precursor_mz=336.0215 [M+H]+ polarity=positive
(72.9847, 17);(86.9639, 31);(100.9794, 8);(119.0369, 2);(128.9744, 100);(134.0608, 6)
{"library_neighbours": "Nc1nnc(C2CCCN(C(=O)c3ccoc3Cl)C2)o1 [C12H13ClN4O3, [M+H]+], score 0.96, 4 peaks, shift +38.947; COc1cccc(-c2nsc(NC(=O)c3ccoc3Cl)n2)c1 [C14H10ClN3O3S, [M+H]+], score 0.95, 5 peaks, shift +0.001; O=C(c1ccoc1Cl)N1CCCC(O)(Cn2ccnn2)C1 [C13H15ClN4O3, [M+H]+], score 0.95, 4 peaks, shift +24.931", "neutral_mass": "335.0131", "candidate_formulas": "C11H4F2N7O2P (+3.0 ppm), C14H10ClN3O3S (+3.2 ppm), C17H6FN3O2S (-6.7 ppm), C13H7F2N5S2 (+9.3 ppm), C11H12Cl2FN5S (-9.6 ppm); 102 CHNOPSFCl formulas within 10 ppm", "formula": "C14H10ClN3O3S", "fragments": "128.9744 C5H2ClO2+, 100.9794 C4H2ClO+, 72.9847 C3H2Cl+", "smiles": "COc1ccc(-c2nsc(NC(=O)c3ccoc3Cl)n2)cc1", "instrument": "Bruker timsTOF Pro 2", "collision_energy": "60 eV", "ccs": "171.4"}
